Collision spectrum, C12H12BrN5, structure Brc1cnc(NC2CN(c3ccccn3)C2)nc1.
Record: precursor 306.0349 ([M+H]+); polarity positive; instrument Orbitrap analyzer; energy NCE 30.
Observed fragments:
95.0601  5 C5H7N2+; 107.0601  12 C6H7N2+; 121.0758  2 C7H9N2+; 133.0757  100 C8H9N2+; 211.9816  21 C7H7BrN3+; 226.1087  2 C12H12N5+; 289.0081  2 C12H10BrN4+; 306.0348  23 C12H13BrN5+
